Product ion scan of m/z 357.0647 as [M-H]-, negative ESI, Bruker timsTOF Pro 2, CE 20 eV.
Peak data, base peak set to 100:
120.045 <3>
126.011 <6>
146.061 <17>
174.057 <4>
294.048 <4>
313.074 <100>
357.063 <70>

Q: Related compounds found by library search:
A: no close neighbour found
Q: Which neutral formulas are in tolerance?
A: C18H15ClN2O4 (-0.2 ppm), C19H11ClN6 (-3.9 ppm), C9H19F4N2O4PS (-5.4 ppm), C11H20ClN2O7P (+6.5 ppm), C8H14Cl2F2N10 (-7.9 ppm); 139 CHNOPSFCl formulas within 10 ppm
Q: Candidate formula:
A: C18H15ClN2O4
Q: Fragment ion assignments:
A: 313.074 C17H14ClN2O2-; 146.061 C9H8NO-; 126.011 C6H5ClN-
Q: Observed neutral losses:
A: CO2 (carbon dioxide) to 313.074
Q: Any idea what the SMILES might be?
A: O=C(O)c1cccc(C(=O)NC2CCN(c3cccc(Cl)c3)C2=O)c1
